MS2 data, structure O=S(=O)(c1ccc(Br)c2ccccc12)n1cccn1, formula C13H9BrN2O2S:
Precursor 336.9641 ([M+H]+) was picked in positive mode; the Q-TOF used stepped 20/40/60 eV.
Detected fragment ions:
Mass | height (%)
--- | ---
126.047 | 100
192.966 | 8
204.965 | 56
220.960 | 13
232.972 | 9
268.928 | 25
CCS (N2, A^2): 159.8
